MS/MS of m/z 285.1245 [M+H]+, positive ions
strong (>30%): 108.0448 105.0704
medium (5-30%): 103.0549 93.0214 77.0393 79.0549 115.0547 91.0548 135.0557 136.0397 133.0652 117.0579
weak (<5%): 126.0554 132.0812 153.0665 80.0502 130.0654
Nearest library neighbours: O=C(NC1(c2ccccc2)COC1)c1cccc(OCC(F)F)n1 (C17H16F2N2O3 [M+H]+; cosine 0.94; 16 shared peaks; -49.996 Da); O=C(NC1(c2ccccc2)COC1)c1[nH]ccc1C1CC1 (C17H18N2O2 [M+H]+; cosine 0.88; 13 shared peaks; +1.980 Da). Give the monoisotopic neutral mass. 284.1161. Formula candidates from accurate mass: C9H22ClN4O2P (+1.2 ppm), C9H16N8OS (+1.6 ppm), C16H16N2O3 (+4.0 ppm), C10H18F2N2O5 (-4.1 ppm); 31 CHNOPSFCl formulas within 10 ppm. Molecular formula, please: C16H16N2O3. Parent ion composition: C16H17N2O3+. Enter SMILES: COc1cccc(C(=O)NC2(c3ccccc3)COC2)n1. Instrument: Bruker timsTOF Pro 2. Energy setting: 40 eV. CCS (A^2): 162.3.
